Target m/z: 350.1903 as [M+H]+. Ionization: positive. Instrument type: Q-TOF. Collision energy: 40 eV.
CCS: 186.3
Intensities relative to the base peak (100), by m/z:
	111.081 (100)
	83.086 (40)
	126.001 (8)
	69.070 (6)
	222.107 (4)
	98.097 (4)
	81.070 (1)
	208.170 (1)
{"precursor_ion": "C18H28N3O2S+", "fragments": "222.107 C11H16N3S+; 126.001 C5H4NOS+; 111.081 C7H11O+; 98.097 C6H12N+; 83.086 C6H11+; 69.070 C5H9+", "formula": "C18H27N3O2S", "groups": "amide", "smiles": "Cc1nscc1C(=O)NC1CCCCN(C(=O)C2(C(C)C)CC2)C1"}
